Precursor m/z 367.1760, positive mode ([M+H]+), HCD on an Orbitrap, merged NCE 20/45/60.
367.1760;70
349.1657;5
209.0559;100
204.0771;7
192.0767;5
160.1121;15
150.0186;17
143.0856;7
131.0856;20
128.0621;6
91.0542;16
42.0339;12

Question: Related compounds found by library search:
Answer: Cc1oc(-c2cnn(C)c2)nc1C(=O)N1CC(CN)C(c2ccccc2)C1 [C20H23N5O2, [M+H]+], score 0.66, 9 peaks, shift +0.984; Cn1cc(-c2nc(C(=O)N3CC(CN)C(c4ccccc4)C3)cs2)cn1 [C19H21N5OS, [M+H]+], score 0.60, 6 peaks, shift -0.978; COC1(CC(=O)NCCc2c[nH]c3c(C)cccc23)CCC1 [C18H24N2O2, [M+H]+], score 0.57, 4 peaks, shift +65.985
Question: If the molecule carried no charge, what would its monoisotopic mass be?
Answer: 366.1692
Question: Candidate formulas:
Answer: C20H22N4O3 (-1.3 ppm), C12H24ClFN8O2 (-2.1 ppm), C13H27F4N2O3P (-2.2 ppm), C15H31ClN4S2 (+2.3 ppm), C19H26O7 (+2.4 ppm); 32 CHNOPSFCl formulas within 5 ppm
Question: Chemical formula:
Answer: C20H22N4O3
Question: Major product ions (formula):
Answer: 160.1121 C11H14N+; 131.0856 C10H11+; 91.0542 C7H7+
Question: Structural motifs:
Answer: amide, primary amine, benzene ring, pyrrolidine, furan, pyrimidine
Question: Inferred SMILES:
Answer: Cc1oc2ncn(C)c(=O)c2c1C(=O)N1CC(CN)C(c2ccccc2)C1
